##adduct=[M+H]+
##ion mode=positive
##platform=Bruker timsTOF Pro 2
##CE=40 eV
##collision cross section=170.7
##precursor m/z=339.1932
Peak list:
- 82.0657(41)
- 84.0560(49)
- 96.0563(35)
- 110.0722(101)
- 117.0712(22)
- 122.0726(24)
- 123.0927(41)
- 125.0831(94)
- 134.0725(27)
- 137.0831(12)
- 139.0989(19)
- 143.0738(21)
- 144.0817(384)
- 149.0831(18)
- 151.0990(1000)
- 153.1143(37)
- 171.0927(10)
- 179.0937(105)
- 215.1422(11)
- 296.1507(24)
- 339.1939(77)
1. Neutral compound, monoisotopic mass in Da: 338.1855
2. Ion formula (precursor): C18H23N6O+
3. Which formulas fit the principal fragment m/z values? 179.0937 C8H11N4O+, 151.0990 C7H11N4+, 144.0817 C10H10N+, 125.0831 C5H9N4+, 123.0927 C7H11N2+, 110.0722 C5H8N3+, 84.0560 C3H6N3+, 82.0657 C5H8N+
4. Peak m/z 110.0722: C5H8N3+
5. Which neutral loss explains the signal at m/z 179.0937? C10H12N2
6. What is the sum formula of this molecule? C18H22N6O
7. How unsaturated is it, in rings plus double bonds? 11
8. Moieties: amide; tertiary amine; benzene ring; indole
9. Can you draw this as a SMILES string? c12ccc(CCNC(=O)C3Cn4c(C)nnc4CN3C)cc1cc[nH]2
10. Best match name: N-[2-(1H-indol-5-yl)ethyl]-3,7-dimethyl-5H,6H,7H,8H-[1,2,4]triazolo[4,3-a]pyrazine-6-carboxamide
